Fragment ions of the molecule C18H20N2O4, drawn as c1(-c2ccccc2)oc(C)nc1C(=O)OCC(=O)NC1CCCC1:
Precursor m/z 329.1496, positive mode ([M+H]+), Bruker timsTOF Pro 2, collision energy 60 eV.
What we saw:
strong (>30%): 77.039 [C6H5+] 103.054 105.034
medium (5-30%): 130.066 [C9H8N+]
weak (<5%): 89.038 158.060 [C10H8NO+]
Ion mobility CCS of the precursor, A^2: 183.0
